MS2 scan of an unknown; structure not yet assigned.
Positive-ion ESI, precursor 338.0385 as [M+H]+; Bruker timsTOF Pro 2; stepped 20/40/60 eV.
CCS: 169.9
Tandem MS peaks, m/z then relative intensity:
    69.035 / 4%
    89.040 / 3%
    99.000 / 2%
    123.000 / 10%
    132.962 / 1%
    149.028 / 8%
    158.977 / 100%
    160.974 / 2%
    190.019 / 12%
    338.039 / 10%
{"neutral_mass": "337.0306", "precursor_ion": "C13H18Cl2NO3S+", "fragments": "190.019 C8H10Cl2N+, 158.977 C7H5Cl2+, 149.028 C5H9O3S+, 123.000 C7H4Cl+, 69.035 C4H5O+", "formula": "C13H17Cl2NO3S", "rdbe": "5", "groups": "amide; sulfone; benzene ring; aryl chloride", "smiles": "C(C)(CS(C)(=O)=O)C(=O)N(C)Cc1cccc(Cl)c1Cl"}
